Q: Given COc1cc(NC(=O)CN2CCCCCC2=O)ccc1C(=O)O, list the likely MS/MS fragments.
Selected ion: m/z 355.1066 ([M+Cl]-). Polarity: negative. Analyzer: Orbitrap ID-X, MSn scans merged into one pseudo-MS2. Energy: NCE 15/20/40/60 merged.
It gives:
**Tall** 107.038 122.061 134.025 178.014 319.130
**Medium** 166.051 179.083 275.140
**Short** 41.998 126.093 152.072 305.115
